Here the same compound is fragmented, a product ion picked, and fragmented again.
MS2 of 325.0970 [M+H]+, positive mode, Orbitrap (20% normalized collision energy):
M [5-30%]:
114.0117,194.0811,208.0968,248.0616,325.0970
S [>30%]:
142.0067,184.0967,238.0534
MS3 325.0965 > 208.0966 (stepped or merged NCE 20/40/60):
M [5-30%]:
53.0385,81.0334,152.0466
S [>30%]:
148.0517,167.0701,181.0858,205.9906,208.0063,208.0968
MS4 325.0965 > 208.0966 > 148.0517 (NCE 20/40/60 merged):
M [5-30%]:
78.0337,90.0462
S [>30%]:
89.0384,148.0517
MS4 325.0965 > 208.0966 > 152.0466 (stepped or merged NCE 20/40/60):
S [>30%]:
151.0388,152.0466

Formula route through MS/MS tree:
C13H17N4O4S+ -(C2H3N3OS)-> C11H14NO3+ -(C2H6NO)-> C9H8O2+
C13H17N4O4S+ -(C2H3N3OS)-> C11H14NO3+ -(C3H6N)-> C8H8O3+
FORMULA: C13H16N4O4S
SMILES: COc1cc(NC(=O)CSc2cn[nH]n2)cc(OC)c1OC
